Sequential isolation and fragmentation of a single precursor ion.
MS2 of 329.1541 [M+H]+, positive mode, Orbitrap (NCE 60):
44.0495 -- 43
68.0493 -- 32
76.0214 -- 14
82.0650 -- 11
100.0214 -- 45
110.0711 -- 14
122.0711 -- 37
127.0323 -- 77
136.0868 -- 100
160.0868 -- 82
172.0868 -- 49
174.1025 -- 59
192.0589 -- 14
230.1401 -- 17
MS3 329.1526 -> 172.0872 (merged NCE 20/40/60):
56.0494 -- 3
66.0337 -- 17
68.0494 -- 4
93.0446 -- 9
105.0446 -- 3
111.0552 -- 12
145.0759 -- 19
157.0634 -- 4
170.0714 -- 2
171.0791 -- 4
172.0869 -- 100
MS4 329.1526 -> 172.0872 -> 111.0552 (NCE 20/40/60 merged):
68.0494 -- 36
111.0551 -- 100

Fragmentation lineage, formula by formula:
C16H21N6S+ -(C6H11N3S)-> C10H10N3+
1. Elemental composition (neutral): C16H20N6S
2. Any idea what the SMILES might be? Cc1ccnc(N2CC3CN(c4nc(C5CC5)ns4)CC3C2)n1
